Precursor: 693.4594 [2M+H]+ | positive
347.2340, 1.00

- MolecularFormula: C20H30N2O3
- Instrument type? Bruker timsTOF Pro 2
- Which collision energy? 20 eV
- CCS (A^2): 278.6
